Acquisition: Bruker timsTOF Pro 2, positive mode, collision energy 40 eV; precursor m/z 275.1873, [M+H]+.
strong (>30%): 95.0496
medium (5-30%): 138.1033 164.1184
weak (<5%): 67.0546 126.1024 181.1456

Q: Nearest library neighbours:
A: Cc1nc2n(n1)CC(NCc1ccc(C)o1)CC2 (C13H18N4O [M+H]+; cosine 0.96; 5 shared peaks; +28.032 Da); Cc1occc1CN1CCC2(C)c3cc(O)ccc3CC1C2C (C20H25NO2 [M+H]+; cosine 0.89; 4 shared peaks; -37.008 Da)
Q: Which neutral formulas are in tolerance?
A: C15H22N4O (+2.4 ppm), C15H30S2 (+4.1 ppm), C10H22F4N4 (+7.2 ppm), C14H26O5 (+7.3 ppm), C8H19FN10 (+8.0 ppm); 9 CHNOPSFCl formulas within 10 ppm
Q: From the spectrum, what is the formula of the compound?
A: C15H22N4O
Q: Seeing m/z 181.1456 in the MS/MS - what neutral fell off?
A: C6H6O
Q: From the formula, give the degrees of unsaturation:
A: 7
Q: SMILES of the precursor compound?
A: c1cc(C)oc1CNC1CCc2nc(C(C)C)nn2C1
